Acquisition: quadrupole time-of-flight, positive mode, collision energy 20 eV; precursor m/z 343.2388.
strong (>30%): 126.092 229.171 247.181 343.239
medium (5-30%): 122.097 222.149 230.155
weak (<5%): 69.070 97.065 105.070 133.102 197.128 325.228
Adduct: [M+H]+
Formula: C21H30N2O2
Smiles: O=C(NCCc1ccccc1)C1CCC(NC(=O)C2CCCC2)CC1
Name: 4-cyclopentaneamido-N-(2-phenylethyl)cyclohexane-1-carboxamide
